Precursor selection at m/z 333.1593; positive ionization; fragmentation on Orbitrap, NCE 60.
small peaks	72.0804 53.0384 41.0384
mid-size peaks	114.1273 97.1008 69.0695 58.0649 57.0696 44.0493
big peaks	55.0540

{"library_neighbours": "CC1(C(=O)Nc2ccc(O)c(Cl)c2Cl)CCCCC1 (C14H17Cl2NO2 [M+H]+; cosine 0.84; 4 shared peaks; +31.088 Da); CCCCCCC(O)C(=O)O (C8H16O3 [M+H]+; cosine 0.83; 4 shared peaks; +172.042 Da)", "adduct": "[M+H]+", "formula": "C13H24N4O4S", "precursor_ion": "C13H25N4O4S+", "smiles": "CC(C)CC(C)(CN)NS(=O)(=O)c1cn(C)c(=O)n(C)c1=O"}
